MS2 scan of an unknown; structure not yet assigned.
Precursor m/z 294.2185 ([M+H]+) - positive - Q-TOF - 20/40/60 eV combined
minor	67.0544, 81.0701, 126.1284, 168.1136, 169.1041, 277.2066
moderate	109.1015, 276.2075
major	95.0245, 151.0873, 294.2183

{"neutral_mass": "293.2103", "precursor_ion": "C16H28N3O2+", "fragments": "276.2075 C16H26N3O+; 151.0873 C8H11N2O+; 126.1284 C8H16N+; 109.1015 C8H13+; 95.0245 C4H3N2O+", "formula": "C16H27N3O2", "groups": "amide, pyrazole", "smiles": "CC(C)Cn1cc(C(=O)NCC2CCCC(C)(C)O2)cn1"}
